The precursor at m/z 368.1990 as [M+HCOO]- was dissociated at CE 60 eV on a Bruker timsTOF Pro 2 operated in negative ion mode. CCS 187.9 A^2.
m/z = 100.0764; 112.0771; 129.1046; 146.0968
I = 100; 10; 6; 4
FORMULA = C17H26FN3O2
SMILES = CC(C)NC(=O)CCNC(=O)NCC(C)(C)c1ccccc1F
